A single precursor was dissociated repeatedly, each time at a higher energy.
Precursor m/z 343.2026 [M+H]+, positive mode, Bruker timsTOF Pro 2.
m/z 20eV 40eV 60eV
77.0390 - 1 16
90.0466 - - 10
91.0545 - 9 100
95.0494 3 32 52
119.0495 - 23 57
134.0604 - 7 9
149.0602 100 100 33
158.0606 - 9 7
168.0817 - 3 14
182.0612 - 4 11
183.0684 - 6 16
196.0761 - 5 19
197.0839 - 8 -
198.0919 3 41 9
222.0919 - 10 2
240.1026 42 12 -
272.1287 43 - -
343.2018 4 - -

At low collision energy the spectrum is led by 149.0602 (C9H9O2+); at high energy, 91.0545 (C7H7+) takes over.
Fragments	272.1287 C16H18NO3+; 240.1026 C15H14NO2+; 198.0919 C13H12NO+; 196.0761 C13H10NO+; 149.0602 C9H9O2+; 119.0495 C8H7O+; 95.0494 C6H7O+; 91.0545 C7H7+
Formula	C20H26N2O3
Name	2-(methoxymethyl)-N-[2-(5-methylfuran-2-yl)-2-(pyrrolidin-1-yl)ethyl]benzamide
Smiles	COCc1ccccc1C(=O)NCC(c1ccc(C)o1)N1CCCC1
